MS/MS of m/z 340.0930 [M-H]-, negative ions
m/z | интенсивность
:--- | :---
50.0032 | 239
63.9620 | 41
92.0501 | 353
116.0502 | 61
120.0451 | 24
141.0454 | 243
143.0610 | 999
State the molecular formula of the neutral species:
C15H17F2N3O2S
Major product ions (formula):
143.0610 C9H7N2-; 141.0454 C9H5N2-; 92.0501 C6H6N-
Top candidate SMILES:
O=S(=O)(NC1CCC(F)(F)CC1)c1cnn(-c2ccccc2)c1
Instrument:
Orbitrap ID-X
Energy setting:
NCE 60%
